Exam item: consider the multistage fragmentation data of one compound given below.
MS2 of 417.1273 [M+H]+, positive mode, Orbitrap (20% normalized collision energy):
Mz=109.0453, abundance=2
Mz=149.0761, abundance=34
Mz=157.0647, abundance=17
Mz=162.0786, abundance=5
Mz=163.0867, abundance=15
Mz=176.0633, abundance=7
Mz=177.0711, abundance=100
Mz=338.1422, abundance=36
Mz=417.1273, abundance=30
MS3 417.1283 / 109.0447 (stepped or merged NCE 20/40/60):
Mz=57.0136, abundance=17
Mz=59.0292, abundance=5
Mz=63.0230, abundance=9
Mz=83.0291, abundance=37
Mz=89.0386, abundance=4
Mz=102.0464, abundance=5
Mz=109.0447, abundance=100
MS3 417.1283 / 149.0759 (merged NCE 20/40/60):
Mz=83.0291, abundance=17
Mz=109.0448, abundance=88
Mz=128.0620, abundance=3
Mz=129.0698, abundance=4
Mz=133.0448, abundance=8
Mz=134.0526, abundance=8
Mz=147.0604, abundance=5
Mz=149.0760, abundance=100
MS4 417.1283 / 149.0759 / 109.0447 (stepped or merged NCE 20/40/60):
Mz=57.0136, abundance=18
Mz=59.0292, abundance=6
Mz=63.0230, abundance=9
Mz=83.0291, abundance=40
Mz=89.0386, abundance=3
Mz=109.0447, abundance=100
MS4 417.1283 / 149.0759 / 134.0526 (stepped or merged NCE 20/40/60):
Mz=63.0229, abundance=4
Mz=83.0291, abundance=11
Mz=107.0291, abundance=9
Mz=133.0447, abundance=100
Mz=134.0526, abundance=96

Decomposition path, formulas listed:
C21H22FN2O4S+, minus C14H16N2O4S gives C7H6F+
C21H22FN2O4S+, minus C11H12N2O4S gives C10H10F+, minus C3H4 gives C7H6F+
C21H22FN2O4S+, minus C11H12N2O4S gives C10H10F+, minus CH3 gives C9H7F+
{"formula": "C21H21FN2O4S", "smiles": "COc1cc(Cc2noc(C3(Cc4ccccc4F)CC3)n2)ccc1S(C)(=O)=O"}
